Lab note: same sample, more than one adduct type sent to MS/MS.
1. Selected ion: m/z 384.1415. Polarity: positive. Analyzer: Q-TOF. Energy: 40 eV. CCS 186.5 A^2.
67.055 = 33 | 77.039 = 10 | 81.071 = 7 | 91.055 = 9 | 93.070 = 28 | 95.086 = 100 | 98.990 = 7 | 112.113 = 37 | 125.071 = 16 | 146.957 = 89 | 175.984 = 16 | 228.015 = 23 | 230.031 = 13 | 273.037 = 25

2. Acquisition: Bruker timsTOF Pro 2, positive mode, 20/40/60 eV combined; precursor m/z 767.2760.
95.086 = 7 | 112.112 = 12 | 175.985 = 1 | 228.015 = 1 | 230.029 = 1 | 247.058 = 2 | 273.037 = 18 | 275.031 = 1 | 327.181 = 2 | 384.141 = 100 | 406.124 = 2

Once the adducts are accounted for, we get 383.1342 from 384.1415 as [M+H]+; 383.1344 from 767.2760 as [2M+H]+.
Question: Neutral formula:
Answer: C17H25N3O3S2
Question: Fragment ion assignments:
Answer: from the [M+H]+ precursor, 146.957 C4H3O2S2+, 112.113 C7H14N+, 95.086 C7H11+, 93.070 C7H9+, 67.055 C5H7+
Question: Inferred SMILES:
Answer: O=C(NCC1CCN(S(=O)(=O)c2cccs2)C1)N1CC(CC2CC2)C1
